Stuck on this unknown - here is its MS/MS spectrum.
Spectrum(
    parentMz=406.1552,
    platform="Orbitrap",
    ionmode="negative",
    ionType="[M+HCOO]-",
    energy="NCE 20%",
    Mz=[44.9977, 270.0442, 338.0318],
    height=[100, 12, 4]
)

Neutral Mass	361.1572
Precursor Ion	C18H24N5O4S-
Fragments	270.0442 C12H8N5OS-
Formula	C17H23N5O2S
Rdbe	9
Groups	amide, piperidine
Smiles	O=C(CC1CCN(c2nnc(-c3ccon3)s2)CC1)NC1CCCC1
Name	N-cyclopentyl-2-{1-[5-(1,2-oxazol-3-yl)-1,3,4-thiadiazol-2-yl]piperidin-4-yl}acetamide
